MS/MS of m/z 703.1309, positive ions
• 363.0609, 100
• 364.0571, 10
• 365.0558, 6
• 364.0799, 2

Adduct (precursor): [2M+Na]+. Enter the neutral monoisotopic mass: 340.0705. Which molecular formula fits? C12H15F3N2O4S. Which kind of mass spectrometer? Bruker timsTOF Pro 2. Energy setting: 20 eV. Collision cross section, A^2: 240.8.
